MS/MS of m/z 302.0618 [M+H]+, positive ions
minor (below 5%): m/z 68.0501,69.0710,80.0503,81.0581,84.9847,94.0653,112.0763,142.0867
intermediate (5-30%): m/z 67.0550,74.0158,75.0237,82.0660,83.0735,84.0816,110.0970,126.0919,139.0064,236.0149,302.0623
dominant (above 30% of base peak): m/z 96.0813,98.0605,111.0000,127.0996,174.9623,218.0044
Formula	C13H16ClNO3S
Fragments	127.0996 C7H13NO+, 111.0000 C6H4Cl+, 96.0813 C6H10N+
Smiles	O=S(=O)(c1ccc(Cl)cc1)N1CCOC2(CCC2)C1
Instrument	Bruker timsTOF Pro 2
Collision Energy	20/40/60 eV combined
Ccs	162.6
